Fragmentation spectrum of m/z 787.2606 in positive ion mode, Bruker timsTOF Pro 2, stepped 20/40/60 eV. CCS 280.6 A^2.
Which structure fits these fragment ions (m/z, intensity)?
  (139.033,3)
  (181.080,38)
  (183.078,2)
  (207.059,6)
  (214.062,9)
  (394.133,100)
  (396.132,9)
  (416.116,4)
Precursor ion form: [2M+H]+
Composition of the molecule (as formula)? C20H19N5O2S
Connectivity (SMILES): CC(C)c1nn(C)c2sc(C(=O)Nc3cccc(Oc4cccnn4)c3)cc12
